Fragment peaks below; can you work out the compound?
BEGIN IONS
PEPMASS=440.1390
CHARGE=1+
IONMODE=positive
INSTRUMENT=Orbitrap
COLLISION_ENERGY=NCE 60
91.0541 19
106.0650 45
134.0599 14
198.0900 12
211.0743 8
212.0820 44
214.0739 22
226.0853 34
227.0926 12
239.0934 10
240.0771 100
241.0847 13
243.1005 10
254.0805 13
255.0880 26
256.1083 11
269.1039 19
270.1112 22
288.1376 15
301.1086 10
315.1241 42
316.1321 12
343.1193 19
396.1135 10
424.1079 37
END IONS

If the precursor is [M+H]+, then M = 440.1390 - 1.0073 = 439.1317 Da.
Elemental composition C21H21N5O4S (+0.7 ppm, RDBE 14), picked from 115 formulas within 5 ppm.
Taking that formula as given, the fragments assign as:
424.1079 C20H18N5O4S+, loss of CH4
315.1241 C19H15N4O+, loss of C2H7NO3S
240.0771 C13H10N3O2+, loss of C8H12N2O2S
212.0820 C12H10N3O+, loss of C9H12N2O3S
106.0650 C7H8N+, loss of C14H14N4O4S
Structural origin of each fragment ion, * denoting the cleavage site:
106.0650 *NCc1ccc(*)cc1
Which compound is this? IRAK inhibitor 3, C21H21N5O4S, SMILES c1cc(S(N)(=O)=O)ccc1CNc1ccc2ncc(-c3ccc(OC)c(OC)c3)n2n1.
